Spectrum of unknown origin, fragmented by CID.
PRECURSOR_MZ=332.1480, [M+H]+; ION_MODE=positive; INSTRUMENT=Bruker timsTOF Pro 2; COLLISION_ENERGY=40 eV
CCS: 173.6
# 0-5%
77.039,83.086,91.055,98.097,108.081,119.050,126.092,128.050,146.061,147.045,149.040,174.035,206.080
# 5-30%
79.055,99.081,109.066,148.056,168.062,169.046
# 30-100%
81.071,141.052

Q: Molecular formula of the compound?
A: C16H20F3NO3
Q: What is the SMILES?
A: O=C(NC(CO)c1ccccc1C(F)(F)F)C1(O)CCCCC1
